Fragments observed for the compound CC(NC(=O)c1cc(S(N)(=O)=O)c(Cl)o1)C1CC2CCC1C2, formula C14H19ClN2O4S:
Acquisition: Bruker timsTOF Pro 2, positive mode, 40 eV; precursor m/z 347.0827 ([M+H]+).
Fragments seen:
67.055:9; 77.039:3; 79.055:15; 81.070:100; 123.117:18; 164.941:6; 207.947:78; 224.973:37
CCS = 186.4
